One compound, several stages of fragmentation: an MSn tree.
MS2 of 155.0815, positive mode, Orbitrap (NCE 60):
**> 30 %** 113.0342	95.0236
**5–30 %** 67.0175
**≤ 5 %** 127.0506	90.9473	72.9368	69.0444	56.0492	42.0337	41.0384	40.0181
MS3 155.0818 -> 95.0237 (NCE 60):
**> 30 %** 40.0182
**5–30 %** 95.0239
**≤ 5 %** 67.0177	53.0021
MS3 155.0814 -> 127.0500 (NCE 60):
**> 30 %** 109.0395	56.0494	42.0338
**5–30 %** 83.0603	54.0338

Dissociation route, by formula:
C7H11N2O2+ -(C3H8O)-> C4H3N2O+
C7H11N2O2+ -(C2H4)-> C5H7N2O2+
- What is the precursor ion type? [M+H]+
- From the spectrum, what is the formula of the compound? C7H10N2O2
- Structure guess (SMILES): n1(C(C)C)nccc1C(=O)O
- What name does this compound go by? 1-isopropyl-1h-pyrazole-5-carboxylic acid
